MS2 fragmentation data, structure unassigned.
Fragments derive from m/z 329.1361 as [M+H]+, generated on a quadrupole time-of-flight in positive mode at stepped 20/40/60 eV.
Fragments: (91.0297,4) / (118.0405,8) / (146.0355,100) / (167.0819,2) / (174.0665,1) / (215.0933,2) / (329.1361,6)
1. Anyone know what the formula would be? C15H16N6O3
2. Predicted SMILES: Cn1cc(OC2COCC2NC(=O)c2cnn3ccncc23)cn1
